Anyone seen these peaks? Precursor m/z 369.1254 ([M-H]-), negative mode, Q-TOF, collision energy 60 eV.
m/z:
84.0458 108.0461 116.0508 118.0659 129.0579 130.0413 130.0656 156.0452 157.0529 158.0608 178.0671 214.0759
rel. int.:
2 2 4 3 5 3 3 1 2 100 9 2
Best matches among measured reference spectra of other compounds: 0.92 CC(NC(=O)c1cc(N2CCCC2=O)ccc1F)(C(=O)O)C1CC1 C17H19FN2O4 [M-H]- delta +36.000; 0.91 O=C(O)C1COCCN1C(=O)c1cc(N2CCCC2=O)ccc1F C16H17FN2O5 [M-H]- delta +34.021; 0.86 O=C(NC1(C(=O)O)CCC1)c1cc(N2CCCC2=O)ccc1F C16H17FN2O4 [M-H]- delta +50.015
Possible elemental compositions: C20H19FN2O4 (-0.6 ppm), C18H18F4N2O2 (+6.0 ppm), C19H14N8O (+9.8 ppm); 105 CHNOPSFCl formulas within 10 ppm
Predicted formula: C20H19FN2O4
Annotated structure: O=C(NC(Cc1ccccc1)C(=O)O)c1cc(N2CCCC2=O)ccc1F
Name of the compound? 2-{[2-fluoro-5-(2-oxopyrrolidin-1-yl)phenyl]formamido}-3-phenylpropanoic acid
